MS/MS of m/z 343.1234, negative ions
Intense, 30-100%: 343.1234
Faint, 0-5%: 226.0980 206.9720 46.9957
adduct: [M-H]-
formula: C17H20N4O2S
smiles: CSCCNC(=O)c1cc(-c2ccco2)nc2c1cnn2C(C)C
instrument: Orbitrap ID-X
collision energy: 20% (normalized)
